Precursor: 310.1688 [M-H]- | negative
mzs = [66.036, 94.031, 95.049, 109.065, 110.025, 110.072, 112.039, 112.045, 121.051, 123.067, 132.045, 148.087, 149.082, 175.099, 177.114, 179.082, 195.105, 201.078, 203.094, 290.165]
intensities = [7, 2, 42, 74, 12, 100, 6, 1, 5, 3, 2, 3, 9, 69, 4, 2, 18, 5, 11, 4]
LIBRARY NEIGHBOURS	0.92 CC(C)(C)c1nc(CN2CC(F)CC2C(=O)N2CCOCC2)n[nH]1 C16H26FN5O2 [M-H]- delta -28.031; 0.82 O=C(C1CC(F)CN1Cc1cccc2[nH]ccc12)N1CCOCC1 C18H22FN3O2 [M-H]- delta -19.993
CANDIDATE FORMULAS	C14H22FN5O2 (+1.0 ppm), C9H25N7O3S (+6.8 ppm), C12H21F4N5 (+8.9 ppm); 20 CHNOPSFCl formulas within 10 ppm
FORMULA	C14H22FN5O2
PRECURSOR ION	C14H21FN5O2-
GROUPS	amide; tertiary amine; morpholine; pyrrolidine
SMILES	c1(CC)nc(CN2CC(F)CC2C(=O)N2CCOCC2)n[nH]1
INSTRUMENT	Bruker timsTOF Pro 2
COLLISION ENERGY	40 eV
CCS	170.5
